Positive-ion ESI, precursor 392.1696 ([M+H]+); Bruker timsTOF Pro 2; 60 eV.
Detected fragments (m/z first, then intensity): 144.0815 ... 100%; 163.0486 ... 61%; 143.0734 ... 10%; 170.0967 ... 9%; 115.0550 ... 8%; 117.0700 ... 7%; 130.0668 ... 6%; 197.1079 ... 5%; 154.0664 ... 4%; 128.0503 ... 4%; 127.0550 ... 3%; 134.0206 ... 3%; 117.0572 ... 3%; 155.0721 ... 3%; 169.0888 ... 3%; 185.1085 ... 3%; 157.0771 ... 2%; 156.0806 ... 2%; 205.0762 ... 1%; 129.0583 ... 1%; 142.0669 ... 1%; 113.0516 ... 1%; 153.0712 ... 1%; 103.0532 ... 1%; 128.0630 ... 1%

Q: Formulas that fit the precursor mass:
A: C19H20F3N5O (+0.8 ppm), C18H27F2NO4S (-1.4 ppm), C13H30FN3O5S2 (+3.2 ppm), C15H27FN5O2PS (+4.1 ppm), C19H26ClN5S (+6.6 ppm); 95 CHNOPSFCl formulas within 10 ppm
Q: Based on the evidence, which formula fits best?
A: C19H20F3N5O
Q: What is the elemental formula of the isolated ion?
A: C19H21F3N5O+
Q: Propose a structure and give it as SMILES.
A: c1c(CNC(=O)N2CCCn3c(cc4ccccc43)C2)c(C(F)(F)F)nn1C
